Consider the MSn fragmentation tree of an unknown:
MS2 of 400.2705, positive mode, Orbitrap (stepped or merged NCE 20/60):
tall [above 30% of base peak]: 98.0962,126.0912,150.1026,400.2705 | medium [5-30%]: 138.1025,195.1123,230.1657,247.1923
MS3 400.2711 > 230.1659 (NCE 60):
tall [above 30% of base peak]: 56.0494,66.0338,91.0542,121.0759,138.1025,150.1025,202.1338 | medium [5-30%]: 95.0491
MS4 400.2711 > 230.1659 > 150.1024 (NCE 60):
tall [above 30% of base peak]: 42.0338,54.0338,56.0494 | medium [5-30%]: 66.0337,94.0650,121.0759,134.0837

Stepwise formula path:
C22H34N5O2+ -(C8H14N2O2)-> C14H20N3+ -(C6H8)-> C8H12N3+
1. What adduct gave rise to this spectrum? [M+H]+
2. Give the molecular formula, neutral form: C22H33N5O2
3. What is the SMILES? CCc1nc(C)cc(N2CCC3(NC(=O)CN4CCCCCC4=O)CCCC23)n1
